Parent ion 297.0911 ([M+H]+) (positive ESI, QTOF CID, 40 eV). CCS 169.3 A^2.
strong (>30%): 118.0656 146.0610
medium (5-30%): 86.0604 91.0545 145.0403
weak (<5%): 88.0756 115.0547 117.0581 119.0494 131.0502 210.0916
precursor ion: C13H17N2O4S+
fragments: 146.0610 C9H8NO+, 118.0656 C8H8N+, 117.0581 C8H7N+, 91.0545 C7H7+, 86.0604 C4H8NO+
formula: C13H16N2O4S
groups: lactam, sulfonamide, benzene ring, morpholine
smiles: O=C1NCCc2ccc(S(=O)(=O)N3CCOCC3)cc21
